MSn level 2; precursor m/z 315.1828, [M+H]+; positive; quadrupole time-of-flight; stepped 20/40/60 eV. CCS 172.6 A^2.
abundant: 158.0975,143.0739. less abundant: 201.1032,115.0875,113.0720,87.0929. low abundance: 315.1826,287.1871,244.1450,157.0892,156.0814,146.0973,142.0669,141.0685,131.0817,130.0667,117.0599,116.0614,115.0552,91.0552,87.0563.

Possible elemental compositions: C16H27ClN2O2 (-1.9 ppm), C9H24ClFN8O (+3.1 ppm), C17H22N4O2 (+4.0 ppm), C9H26N6O4S (+6.0 ppm); 26 CHNOPSFCl formulas within 10 ppm
Which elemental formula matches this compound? C17H22N4O2
Annotation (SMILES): Cc1ccc2c(CCNC(=O)N3CCNC(=O)C3C)c[nH]c2c1
Identify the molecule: 2-methyl-N-[2-(6-methyl-1H-indol-3-yl)ethyl]-3-oxopiperazine-1-carboxamide
